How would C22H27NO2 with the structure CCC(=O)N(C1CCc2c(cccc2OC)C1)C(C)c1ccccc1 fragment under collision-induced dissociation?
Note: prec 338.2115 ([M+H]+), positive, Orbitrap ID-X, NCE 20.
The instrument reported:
74.0600:17 105.0699:59 159.0806:2 161.0962:65 178.1229:27 229.1452:3 234.1493:100 338.2107:5
